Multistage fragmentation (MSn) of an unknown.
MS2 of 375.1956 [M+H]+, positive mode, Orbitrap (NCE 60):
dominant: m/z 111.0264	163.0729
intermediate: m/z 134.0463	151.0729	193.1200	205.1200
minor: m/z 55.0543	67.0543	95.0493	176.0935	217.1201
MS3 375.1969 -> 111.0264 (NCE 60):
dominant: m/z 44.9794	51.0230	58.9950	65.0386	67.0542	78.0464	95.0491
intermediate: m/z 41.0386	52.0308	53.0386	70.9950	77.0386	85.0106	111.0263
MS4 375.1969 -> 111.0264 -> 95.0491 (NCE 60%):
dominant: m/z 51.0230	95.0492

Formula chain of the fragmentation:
C18H27N6OS+ -(C12H20N6O)-> C6H7S+
{"formula": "C18H26N6OS", "smiles": "CCCn1cnc2c(NCc3ccc(C)s3)nc(NC(CC)CO)nc21", "name": "GV-58"}
